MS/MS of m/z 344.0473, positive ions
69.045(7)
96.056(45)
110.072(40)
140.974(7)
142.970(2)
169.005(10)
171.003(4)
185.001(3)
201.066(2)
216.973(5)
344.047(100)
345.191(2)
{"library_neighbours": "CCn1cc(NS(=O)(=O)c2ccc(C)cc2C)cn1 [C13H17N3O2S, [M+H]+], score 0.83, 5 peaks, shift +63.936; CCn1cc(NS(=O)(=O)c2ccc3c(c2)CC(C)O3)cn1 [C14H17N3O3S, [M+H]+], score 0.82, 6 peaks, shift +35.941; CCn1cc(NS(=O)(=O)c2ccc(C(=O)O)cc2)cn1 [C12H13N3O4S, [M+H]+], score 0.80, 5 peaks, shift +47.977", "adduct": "[M+H]+", "candidate_formulas": "C13H14ClN3O4S (+1.9 ppm), C8H9ClF3N7O3 (-2.1 ppm), C13H7FN7O2P (+5.1 ppm), C8H14ClF4N3O3S (+5.7 ppm), C10H9F4N3O6 (-7.9 ppm); 115 CHNOPSFCl formulas within 10 ppm", "formula": "C13H14ClN3O4S", "fragments": "169.005 C8H6ClO2+, 110.072 C5H8N3+, 96.056 C4H6N3+", "smiles": "CCn1cc(NS(=O)(=O)c2cc3c(cc2Cl)OCCO3)cn1", "instrument": "Bruker timsTOF Pro 2", "collision_energy": "20/40/60 eV combined", "ccs": "178.1"}
